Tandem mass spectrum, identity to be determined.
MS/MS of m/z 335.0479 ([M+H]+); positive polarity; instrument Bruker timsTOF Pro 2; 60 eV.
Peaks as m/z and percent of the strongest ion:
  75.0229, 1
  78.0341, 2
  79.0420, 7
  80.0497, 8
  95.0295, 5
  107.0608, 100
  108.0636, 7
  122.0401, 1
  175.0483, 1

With [M+H]+ as the ion type, we get M = 335.0479 - 1.0073 = 334.0406.
formula_candidates=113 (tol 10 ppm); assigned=C13H10F4N2O2S; error=+2.1 ppm; rdbe=8
Assign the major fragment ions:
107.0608 C6H7N2+, loss of C7H4F4O2S
95.0295 C6H4F+, loss of C7H7F3N2O2S
80.0497 C5H6N+, loss of C8H5F4NO2S
79.0420 C5H5N+, loss of C8H6F4NO2S
Substructures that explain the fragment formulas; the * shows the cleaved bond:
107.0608 *CN(*)c1ccncc1
95.0295 *c1ccccc1F
80.0497 *c1ccncc1
79.0420 *c1ccncc1
Match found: C13H10F4N2O2S / c1ccc(F)c(S(=O)(=O)N(CC(F)(F)F)c2ccncc2)c1
Be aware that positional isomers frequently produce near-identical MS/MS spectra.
